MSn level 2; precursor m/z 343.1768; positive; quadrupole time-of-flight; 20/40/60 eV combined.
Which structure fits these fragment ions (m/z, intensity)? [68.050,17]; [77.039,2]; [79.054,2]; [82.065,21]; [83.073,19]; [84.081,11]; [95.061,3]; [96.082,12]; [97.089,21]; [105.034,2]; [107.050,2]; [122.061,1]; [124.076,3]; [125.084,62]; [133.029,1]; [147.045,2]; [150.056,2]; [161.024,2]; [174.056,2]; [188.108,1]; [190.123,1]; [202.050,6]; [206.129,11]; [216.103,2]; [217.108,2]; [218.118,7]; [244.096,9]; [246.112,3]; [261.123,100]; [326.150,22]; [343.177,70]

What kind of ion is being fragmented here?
[M+H]+
Neutral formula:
C18H22N4O3
Can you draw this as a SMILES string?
Cc1cnn(CC2CCCN2C(=O)COc2cccc(C(N)=O)c2)c1
